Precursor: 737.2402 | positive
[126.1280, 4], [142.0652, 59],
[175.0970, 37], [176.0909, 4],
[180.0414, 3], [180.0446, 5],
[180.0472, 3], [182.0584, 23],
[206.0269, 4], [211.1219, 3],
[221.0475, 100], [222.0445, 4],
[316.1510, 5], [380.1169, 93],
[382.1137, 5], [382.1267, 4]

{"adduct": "[2M+Na]+", "neutral_mass": "357.1259", "formula": "C17H19N5O2S", "fragments": "221.0475 C7H10N4NaOS+, 206.0269 C10H8NO2S+, 142.0652 C10H8N+", "smiles": "Cc1nc2n(n1)CCCC2NS(=O)(=O)Cc1cccc2cccnc12", "instrument": "Bruker timsTOF Pro 2", "collision_energy": "60 eV", "ccs": "253.7"}
